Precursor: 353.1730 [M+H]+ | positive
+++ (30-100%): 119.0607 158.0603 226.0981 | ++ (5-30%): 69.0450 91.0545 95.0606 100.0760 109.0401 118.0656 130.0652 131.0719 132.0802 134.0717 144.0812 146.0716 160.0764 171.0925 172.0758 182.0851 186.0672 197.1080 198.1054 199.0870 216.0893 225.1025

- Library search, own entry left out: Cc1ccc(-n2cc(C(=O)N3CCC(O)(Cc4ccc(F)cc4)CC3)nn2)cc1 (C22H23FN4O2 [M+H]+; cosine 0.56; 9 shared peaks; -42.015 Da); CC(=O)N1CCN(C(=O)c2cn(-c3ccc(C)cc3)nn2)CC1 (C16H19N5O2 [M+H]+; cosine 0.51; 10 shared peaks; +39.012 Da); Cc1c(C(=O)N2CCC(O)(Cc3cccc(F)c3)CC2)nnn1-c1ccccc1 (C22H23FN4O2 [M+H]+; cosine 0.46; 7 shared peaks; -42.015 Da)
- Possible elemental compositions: C18H20N6O2 (+2.7 ppm), C16H30FO3PS (+5.7 ppm), C15H24N6O2S (-6.9 ppm), C20H29ClOS (+8.4 ppm); 56 CHNOPSFCl formulas within 10 ppm
- What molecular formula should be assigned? C18H20N6O2
- Assign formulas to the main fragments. 226.0981 C13H12N3O+; 119.0607 C7H7N2+; 95.0606 C5H7N2+; 91.0545 C7H7+; 69.0450 C3H5N2+
- Top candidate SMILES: COC1CC(c2ncc[nH]2)N(C(=O)c2cn(-c3cccc(C)c3)nn2)C1
- Instrument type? Bruker timsTOF Pro 2
- Collision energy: 40 eV
- CCS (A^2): 191.9
